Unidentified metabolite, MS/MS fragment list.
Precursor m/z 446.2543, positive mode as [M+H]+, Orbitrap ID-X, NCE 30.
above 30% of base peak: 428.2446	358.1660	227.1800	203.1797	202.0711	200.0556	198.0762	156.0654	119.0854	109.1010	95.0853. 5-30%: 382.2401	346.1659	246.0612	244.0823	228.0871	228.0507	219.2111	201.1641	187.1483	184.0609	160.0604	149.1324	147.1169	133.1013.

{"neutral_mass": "445.2464", "neutral_losses": "H2O (water) to 428.2446", "formula": "C25H35NO6", "groups": "carboxylic acid; lactam; ketone; alcohol", "smiles": "C1(=O)C(=C(O)C2C(C(C)=CC)C=CC3CC(C)CC(C)C32)C(=O)NC1CC(C)(O)C(=O)O"}
